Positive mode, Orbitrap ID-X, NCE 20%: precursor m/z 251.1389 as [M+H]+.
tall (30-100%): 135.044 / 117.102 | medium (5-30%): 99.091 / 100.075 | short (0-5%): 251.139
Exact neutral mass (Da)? 250.1317
Formulas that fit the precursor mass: C13H18N2O3 (-0.5 ppm), C8H19ClN6O (+2.9 ppm), C7H19N6O2P (+3.7 ppm); 4 CHNOPSFCl formulas within 5 ppm
From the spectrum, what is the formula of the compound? C13H18N2O3
Main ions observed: 135.044 C8H7O2+; 117.102 C5H13N2O+; 100.075 C5H10NO+; 99.091 C5H11N2+
Proposed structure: Cc1cc(C(=O)NCCCCC(N)=O)ccc1O
